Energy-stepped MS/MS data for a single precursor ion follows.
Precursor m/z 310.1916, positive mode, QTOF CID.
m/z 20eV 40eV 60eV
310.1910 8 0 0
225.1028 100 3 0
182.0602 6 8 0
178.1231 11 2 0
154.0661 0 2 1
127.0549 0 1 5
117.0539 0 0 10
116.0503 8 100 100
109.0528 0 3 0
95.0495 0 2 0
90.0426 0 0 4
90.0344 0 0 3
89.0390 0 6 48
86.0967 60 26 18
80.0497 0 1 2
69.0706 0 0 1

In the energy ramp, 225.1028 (C14H13N2O+) starts as the base peak and 116.0503 (C8H6N+) ends as it.
- Precursor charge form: [M+H]+
- Note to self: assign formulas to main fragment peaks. 225.1028 C14H13N2O+, 178.1231 C11H16NO+, 116.0503 C8H6N+, 89.0390 C7H5+, 86.0967 C5H12N+
- Molecular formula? C19H23N3O
- Structure, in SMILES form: C1CCN(C(CNCc2cccc(C#N)c2)c2ccco2)CC1
